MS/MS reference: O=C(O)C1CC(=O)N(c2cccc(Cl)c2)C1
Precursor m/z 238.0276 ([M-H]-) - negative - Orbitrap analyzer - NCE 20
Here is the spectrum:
67.0187 <2>  99.0086 <100>
126.0114 <5>  194.0375 <77>
208.0167 <13>  238.0272 <39>
